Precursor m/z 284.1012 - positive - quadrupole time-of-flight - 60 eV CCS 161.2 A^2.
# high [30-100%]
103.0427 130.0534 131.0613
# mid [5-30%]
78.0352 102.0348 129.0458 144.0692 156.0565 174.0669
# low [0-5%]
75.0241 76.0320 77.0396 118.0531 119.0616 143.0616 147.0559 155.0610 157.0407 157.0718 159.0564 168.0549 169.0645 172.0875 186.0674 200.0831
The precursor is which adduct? [M+H]+
Monoisotopic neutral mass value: 283.0932
Which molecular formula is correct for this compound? C13H12F3N3O
Parent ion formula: C13H13F3N3O+
Which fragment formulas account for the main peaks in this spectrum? 174.0669 C9H8N3O+, 172.0875 C10H10N3+, 159.0564 C9H7N2O+
Which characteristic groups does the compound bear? amide, pyridine, trifluoromethyl
Can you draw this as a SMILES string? N(CCCC(F)(F)F)C(=O)c1ccnc2ccncc12
